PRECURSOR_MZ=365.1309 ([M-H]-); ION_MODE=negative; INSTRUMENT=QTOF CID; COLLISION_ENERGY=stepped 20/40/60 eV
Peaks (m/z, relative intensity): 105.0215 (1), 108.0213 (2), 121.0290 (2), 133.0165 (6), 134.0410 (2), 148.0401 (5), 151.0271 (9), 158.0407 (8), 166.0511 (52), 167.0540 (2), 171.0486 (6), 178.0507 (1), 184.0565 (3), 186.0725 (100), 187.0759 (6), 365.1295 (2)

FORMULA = C21H19FN2O3
SMILES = COc1ccc(C(=O)N2CC=C(c3c[nH]c4cc(F)ccc34)CC2)c(O)c1
